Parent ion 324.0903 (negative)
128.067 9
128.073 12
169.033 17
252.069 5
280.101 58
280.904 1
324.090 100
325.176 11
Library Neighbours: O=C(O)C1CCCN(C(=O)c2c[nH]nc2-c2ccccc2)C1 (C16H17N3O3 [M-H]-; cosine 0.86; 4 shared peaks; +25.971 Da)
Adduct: [M-H]-
Formula: C15H19NO5S
Precursor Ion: C15H18NO5S-
Neutral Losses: CO2 (carbon dioxide) to 280.101
Rdbe: 7
Smiles: CCS(=O)(=O)c1ccccc1C(=O)N1CCCC(C(=O)O)C1
Instrument: Bruker timsTOF Pro 2
Collision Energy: 20 eV
Ccs: 183.4
